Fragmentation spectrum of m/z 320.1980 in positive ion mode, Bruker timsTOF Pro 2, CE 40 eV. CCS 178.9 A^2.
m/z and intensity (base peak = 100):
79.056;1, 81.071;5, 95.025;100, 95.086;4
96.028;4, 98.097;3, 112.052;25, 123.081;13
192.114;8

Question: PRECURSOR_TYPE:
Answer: [M+H]+
Question: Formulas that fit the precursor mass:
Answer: C16H30ClNO3 (-2.2 ppm), C17H25N3O3 (+3.5 ppm), C15H27F2N3S (+4.2 ppm), C14H29N3O3S (-7.0 ppm); 18 CHNOPSFCl formulas within 10 ppm
Question: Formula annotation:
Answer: C17H25N3O3
Question: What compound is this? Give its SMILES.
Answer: O=C(O)CC1(NC(=O)c2ccnn2C2CCCC2)CCCCC1
Question: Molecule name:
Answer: 2-[1-(1-cyclopentyl-1H-pyrazole-5-amido)cyclohexyl]acetic acid
